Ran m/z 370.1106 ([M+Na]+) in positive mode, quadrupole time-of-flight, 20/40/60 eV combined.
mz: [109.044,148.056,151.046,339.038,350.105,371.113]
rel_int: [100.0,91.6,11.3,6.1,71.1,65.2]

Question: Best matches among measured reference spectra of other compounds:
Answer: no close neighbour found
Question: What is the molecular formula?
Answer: C18H19ClFN3O
Question: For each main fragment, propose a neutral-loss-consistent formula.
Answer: 350.105 C18H18ClN3NaO+; 148.056 C9H7FN+; 109.044 C7H6F+
Question: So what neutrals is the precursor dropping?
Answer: FH (hydrogen fluoride) to 350.105
Question: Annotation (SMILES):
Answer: c1cnc(CCC(=O)N2CCC(F)(c3ccccc3Cl)CC2)nc1
